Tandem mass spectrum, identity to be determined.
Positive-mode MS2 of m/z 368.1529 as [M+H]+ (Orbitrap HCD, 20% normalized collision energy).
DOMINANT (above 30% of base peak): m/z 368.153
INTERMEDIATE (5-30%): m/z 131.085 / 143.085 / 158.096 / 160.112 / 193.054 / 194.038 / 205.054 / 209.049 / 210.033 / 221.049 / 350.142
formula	C19H21N5OS
smiles	Cn1cc(-c2nc(C(=O)N3CC(CN)C(c4ccccc4)C3)cs2)cn1
